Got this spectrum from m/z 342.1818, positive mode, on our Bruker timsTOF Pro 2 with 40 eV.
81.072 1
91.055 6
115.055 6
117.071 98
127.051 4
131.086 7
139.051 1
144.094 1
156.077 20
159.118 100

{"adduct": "[M+H]+", "formula": "C19H23N3O3", "precursor_ion": "C19H24N3O3+", "fragments": "159.118 C12H15+; 156.077 C6H10N3O2+; 131.086 C10H11+; 127.051 C5H7N2O2+; 117.071 C9H9+; 115.055 C9H7+; 91.055 C7H7+", "groups": "amide, imide, urea, benzene ring, pyrrolidine", "smiles": "CC1(C)CCC(C(=O)N2CCC3(C2)NC(=O)NC3=O)c2ccccc21"}
